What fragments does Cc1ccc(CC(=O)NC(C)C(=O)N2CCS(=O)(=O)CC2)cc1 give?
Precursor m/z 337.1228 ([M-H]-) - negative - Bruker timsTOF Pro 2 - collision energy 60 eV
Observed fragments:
**low, below 5%** 96.0464 [C5H6NO-], 202.0885 [C12H12NO2-], 111.0564 [C5H7N2O-]
**mid, 5-30%** 131.0499 [C9H7O-], 90.9860 [C2H3O2S-], 87.0566 [C3H7N2O-], 97.0410 [C4H5N2O-], 86.0615 [C4H8NO-], 78.9863 [CH3O2S-], 63.9623 [O2S-], 113.0353 [C4H5N2O2-]
**high, above 30% of base peak** 113.0722 [C5H9N2O-]
